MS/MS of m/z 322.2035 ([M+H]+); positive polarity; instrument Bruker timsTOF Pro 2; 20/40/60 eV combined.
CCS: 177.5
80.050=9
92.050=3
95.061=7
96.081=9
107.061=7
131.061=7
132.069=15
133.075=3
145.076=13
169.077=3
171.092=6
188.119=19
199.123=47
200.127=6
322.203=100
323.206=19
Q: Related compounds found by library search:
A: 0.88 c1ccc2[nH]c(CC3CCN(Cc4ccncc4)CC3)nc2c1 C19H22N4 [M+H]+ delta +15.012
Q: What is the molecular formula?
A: C19H23N5
Q: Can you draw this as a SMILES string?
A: Nc1cc(CN2CCC(Cc3nc4ccccc4[nH]3)CC2)ccn1
